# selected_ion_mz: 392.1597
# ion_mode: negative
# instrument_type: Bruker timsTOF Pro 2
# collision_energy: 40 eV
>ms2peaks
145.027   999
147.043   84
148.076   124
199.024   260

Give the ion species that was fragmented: [M-H]-
Calculate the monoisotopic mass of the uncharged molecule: 393.1664
Possible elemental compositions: C14H28Cl2F3N5 (-1.0 ppm), C14H30ClF2N3O3S (+1.3 ppm), C20H22F3N3O2 (+1.4 ppm), C17H24ClN7O2 (-2.6 ppm), C19H24FN3O5 (-7.7 ppm); 99 CHNOPSFCl formulas within 10 ppm
Molecular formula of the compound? C20H22F3N3O2
Assigned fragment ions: 148.076 C9H10NO-; 147.043 C7H6F3-; 145.027 C7H4F3-
In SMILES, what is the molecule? CC(NC(=O)NCc1ccc(C(=O)N(C)C)cc1)c1ccc(C(F)(F)F)cc1
Name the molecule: N,N-dimethyl-4-[({[(1R)-1-[4-(trifluoromethyl)phenyl]ethyl]carbamoyl}amino)methyl]benzamide
